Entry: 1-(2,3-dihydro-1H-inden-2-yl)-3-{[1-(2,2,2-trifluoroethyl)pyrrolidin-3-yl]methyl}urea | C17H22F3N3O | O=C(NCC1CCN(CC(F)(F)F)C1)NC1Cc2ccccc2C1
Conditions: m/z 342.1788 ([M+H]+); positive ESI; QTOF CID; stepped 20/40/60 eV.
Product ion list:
<pre>
110.022 7 C3H3F3N+
112.037 4 C3H5F3N+
115.055 4 C9H7+
117.070 17 C9H9+
134.097 21 C9H12N+
138.053 7 C5H7F3N+
164.069 28 C7H9F3N+
166.085 43 C7H11F3N+
183.111 10 C7H14F3N2+
209.091 100 C8H12F3N2O+
342.179 10 C17H23F3N3O+
</pre>
Ion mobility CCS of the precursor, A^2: 179.6
